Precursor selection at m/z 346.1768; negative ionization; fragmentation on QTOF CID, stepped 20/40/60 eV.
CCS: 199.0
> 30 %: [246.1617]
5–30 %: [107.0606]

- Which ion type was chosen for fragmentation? [M-H]-
- Which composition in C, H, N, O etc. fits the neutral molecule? C18H25N3O4
- Substructure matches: carboxylic acid; amide; tertiary amine; benzene ring
- Connectivity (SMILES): CC(C(=O)O)C(=O)Nc1cccc(NC(=O)CN2CCCCCC2)c1
